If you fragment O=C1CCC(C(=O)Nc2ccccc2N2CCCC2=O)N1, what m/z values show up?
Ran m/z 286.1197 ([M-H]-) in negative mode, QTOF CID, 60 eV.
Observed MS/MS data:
m/z (Th)	RelativeIntensity	Ion
155.0615	100	C10H7N2-
117.0460	86	C7H5N2-
157.0771	64	C10H9N2-
131.0612	58	C8H7N2-
133.0405	33	C7H5N2O-
130.0534	25	C8H6N2-
145.0769	17	C9H9N2-
107.0617	8	C6H7N2-
154.0531	5
132.0343	4	C7H4N2O-
143.0609	4	C9H7N2-
159.0575	3	C9H7N2O-
173.0718	2	C10H9N2O-
141.0460	2	C9H5N2-
CCS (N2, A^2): 167.3
